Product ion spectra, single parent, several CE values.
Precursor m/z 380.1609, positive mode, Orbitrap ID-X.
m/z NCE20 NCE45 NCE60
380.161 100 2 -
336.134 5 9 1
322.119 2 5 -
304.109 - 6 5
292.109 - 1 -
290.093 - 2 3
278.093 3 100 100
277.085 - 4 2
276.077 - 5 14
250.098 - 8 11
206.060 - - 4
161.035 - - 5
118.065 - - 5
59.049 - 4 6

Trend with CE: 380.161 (C21H22N3O4+) dominant early, 278.093 (C16H12N3O2+) dominant late.
- Precursor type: [M+H]+
- Peak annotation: 278.093 C16H12N3O2+; 276.077 C16H10N3O2+; 250.098 C15H12N3O+
- Elemental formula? C21H21N3O4
- 2D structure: C#Cc1cccc(Nc2ncnc3cc(OCCOC)c(OCCO)cc23)c1
